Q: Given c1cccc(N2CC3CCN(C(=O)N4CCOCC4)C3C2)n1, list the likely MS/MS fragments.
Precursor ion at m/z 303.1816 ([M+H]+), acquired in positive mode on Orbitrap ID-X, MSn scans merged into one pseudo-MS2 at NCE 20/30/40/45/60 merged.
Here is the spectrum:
strong (>30%): 146.0711 188.1182 216.1132 303.1814
medium (5-30%): 70.0285 78.0337 82.0650 96.0443 107.0602 114.0547 118.0524 145.0759
